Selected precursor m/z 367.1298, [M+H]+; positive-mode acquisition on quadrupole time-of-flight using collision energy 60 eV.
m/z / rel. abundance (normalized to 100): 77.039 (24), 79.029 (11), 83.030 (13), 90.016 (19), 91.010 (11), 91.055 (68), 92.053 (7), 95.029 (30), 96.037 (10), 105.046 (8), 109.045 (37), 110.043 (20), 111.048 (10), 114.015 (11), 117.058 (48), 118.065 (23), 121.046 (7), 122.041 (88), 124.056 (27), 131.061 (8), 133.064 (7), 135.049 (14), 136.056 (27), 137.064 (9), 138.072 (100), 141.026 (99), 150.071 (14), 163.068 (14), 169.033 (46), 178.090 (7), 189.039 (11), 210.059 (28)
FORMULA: C16H14F4N6
NAME: 1-(2-fluorophenyl)-4-[3-(trifluoromethyl)-[1,2,4]triazolo[4,3-b]pyridazin-6-yl]piperazine
SMILES: c1cc(N2CCN(c3ccccc3F)CC2)nn2c(C(F)(F)F)nnc12
